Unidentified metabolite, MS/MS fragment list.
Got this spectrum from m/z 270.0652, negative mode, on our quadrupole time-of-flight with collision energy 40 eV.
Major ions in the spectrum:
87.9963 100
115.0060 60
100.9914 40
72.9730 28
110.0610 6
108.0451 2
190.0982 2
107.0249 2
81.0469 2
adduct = [M-H]-
precursor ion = C11H13ClN3O3-
fragments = 115.0060 C4H4ClN2-, 110.0610 C6H8NO-, 100.9914 C3H2ClN2-
formula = C11H14ClN3O3
rdbe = 6
groups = carboxylic acid, amide, piperidine, pyrazole, aryl chloride
smiles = Cn1ncc(Cl)c1C(=O)N1CCCCC1C(=O)O
